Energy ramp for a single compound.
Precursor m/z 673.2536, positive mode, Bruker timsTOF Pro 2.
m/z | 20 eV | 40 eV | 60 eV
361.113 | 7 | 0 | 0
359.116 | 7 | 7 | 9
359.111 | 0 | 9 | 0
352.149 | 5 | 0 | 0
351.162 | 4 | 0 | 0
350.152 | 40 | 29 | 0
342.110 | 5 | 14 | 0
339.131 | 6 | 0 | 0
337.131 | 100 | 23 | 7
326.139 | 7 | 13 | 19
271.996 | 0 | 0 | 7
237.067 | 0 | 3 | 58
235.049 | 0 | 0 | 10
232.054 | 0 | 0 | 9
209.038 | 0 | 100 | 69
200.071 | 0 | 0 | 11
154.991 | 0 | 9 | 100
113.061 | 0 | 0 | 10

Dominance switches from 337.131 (C17H22ClN2O3+) to 154.991 (C7H4ClO2+) across the collision energy range.
ADDUCT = [2M+H]+
FORMULA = C17H21ClN2O3
SMILES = O=C(NC1CCC(=O)NC1C)c1ccc(OC2CCC2)cc1Cl
